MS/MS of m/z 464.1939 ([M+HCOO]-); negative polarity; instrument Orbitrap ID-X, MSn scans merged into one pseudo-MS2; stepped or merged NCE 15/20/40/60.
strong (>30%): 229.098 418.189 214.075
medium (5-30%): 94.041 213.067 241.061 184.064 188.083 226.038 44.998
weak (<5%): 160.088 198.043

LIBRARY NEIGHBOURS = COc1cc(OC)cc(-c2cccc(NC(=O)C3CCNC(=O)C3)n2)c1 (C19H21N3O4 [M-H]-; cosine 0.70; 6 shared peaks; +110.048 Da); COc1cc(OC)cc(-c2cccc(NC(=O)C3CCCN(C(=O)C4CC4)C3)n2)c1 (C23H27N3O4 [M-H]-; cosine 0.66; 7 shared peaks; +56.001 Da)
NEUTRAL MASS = 419.1957
FORMULA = C23H25N5O3
PRECURSOR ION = C24H26N5O5-
FRAGMENTS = 418.189 C23H24N5O3-; 241.061 C13H9N2O3-; 229.098 C13H13N2O2-; 213.067 C12H9N2O2-; 188.083 C10H10N3O-; 160.088 C9H10N3-; 94.041 C4H4N3-
NEUTRAL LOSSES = CH2O2 (formic acid from the adduct) to 418.189
SMILES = c1cc(NC(=O)C2CCN(c3cnccn3)CC2)nc(-c2cc(OC)cc(OC)c2)c1
